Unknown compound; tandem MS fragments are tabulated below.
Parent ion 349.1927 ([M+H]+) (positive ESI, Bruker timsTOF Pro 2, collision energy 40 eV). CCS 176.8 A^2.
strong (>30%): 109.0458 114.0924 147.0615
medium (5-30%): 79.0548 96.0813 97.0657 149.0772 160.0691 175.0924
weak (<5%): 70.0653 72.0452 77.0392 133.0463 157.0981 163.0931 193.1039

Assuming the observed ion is [M+H]+, M is 349.1927 - 1.0073 = 348.1854 Da.
Mass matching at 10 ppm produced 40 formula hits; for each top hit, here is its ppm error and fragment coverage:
C19H25FN2O3 +1.4 ppm, 100%
C13H26FN6O2P +4.4 ppm, 78%
C12H22F2N8O2 +5.9 ppm, 78%
C14H23F3N6O -9.0 ppm, 85%
C15H21FN8O +9.2 ppm, 99%
m/z 157.0981 fits C19H25FN2O3 (as C7H13N2O2+) and rules out C15H21FN8O.
Formula C19H25FN2O3 matches the most product ion signal (+1.4 ppm, 8 rings plus double bonds).
So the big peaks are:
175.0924 C12H12F+, loss of C7H14N2O3
147.0615 C10H8F+, loss of C9H18N2O3
114.0924 C6H12NO+, loss of C13H14FNO2
109.0458 C7H6F+, loss of C12H20N2O3; fluorobenzyl
97.0657 C6H9O+, loss of C13H17FN2O2
Assign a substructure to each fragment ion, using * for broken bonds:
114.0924 *NC1CC2CCC1O2
109.0458 *Cc1ccc(F)cc1
97.0657 *C1CC2CCC1O2
Confirmed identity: 1-{4-[(4-fluorophenyl)methyl]oxan-4-yl}-3-[(1S,2R,4R)-7-oxabicyclo[2.2.1]heptan-2-yl]urea, C19H25FN2O3, O=C(NC1CC2CCC1O2)NC1(Cc2ccc(F)cc2)CCOCC1
WARNING: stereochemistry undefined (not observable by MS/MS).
